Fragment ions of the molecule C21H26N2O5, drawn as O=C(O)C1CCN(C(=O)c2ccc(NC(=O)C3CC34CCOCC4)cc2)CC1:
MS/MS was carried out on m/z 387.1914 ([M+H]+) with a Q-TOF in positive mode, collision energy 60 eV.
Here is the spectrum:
77.039	9
91.055	11
92.051	21
93.070	7
120.045	100
Ion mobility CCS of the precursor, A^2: 207.1
